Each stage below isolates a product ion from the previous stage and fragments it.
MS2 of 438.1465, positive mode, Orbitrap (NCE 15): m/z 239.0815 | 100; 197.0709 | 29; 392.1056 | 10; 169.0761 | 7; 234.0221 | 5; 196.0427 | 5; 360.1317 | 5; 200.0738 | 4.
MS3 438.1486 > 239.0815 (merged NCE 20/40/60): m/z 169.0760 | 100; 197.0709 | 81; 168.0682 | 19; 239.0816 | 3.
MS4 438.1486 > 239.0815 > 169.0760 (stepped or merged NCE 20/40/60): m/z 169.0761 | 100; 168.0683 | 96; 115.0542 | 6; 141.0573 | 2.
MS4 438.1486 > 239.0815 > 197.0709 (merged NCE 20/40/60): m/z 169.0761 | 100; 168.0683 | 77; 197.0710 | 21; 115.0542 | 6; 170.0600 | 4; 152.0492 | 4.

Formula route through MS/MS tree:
C23H24N3O4S+ -(C9H13NO2S)-> C14H11N2O2+ -(C3H2O2)-> C11H9N2+
C23H24N3O4S+ -(C9H13NO2S)-> C14H11N2O2+ -(C2H2O)-> C12H9N2O+
ADDUCT: [M+H]+
FORMULA: C23H23N3O4S
SMILES: c1ccc2cccc3c2c1NC(=O)C(CC(=O)Nc1sc(C)c(C)c1C(=O)OCC)N3
